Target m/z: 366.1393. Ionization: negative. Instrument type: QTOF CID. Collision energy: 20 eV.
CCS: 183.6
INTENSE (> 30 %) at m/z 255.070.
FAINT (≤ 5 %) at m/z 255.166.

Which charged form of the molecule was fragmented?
[M-H]-
What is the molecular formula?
C18H23ClFN3O2
What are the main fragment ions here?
255.070 C12H13ClFN2O-
Resolved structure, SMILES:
O=C(Nc1ccc(F)c(Cl)c1)C1CCCN(C(=O)NC2CCCC2)C1
Identified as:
N3-(3-chloro-4-fluorophenyl)-N1-cyclopentylpiperidine-1,3-dicarboxamide
